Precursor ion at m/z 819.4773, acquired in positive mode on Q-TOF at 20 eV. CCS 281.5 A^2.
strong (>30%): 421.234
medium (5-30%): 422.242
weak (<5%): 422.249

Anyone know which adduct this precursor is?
[2M+Na]+
Deduce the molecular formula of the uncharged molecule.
C21H30N6O2
